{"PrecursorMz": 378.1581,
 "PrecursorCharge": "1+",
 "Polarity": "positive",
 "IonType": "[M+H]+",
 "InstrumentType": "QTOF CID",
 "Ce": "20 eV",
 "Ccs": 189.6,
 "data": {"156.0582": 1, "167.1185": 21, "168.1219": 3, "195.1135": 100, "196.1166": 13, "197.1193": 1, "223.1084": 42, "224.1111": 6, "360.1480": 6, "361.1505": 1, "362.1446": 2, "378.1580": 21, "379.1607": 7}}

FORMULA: C19H24ClN3O3
FRAGMENTS: 223.1084 C11H15N2O3+; 195.1135 C10H15N2O2+; 167.1185 C9H15N2O+
SMILES: Cc1cc(C)c(NC(=O)CN2C(=O)NC3(CCC(C)CC3)C2=O)c(Cl)c1
